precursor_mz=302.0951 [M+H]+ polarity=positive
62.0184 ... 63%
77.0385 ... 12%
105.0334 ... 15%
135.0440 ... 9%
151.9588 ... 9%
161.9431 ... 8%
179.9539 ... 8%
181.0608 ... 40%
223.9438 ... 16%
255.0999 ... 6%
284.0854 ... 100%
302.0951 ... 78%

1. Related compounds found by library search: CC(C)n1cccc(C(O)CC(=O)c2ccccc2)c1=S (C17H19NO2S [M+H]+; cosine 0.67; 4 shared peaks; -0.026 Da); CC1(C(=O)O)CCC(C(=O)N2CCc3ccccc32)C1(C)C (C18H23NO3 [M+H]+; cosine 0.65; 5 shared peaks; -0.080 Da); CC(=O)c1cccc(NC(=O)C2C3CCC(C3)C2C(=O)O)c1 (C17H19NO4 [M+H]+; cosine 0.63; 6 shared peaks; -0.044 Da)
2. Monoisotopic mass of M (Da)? 301.0885
3. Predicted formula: C15H15N3O2S
4. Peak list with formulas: 284.0854 C15H14N3OS+, 105.0334 C7H5O+, 77.0385 C6H5+
5. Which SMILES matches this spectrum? CSc1ccccc1NC(=O)c1cc2c(nn1)CCOC2
6. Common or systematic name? N-[2-(methylsulfanyl)phenyl]-5H,7H,8H-pyrano[4,3-c]pyridazine-3-carboxamide
7. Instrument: Orbitrap ID-X
8. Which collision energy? NCE 30%
